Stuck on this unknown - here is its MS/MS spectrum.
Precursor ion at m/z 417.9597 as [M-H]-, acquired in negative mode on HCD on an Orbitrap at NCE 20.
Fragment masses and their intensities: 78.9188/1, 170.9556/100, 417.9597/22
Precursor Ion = C17H10BrClN3O3-
Fragments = 170.9556 C5H4BrN2-
Formula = C17H11BrClN3O3
Groups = amide, benzene ring, pyridine, furan, aryl chloride, aryl bromide
Smiles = O=C(Nc1ccc(Cl)cc1C(=O)Nc1ccc(Br)cn1)c1ccco1
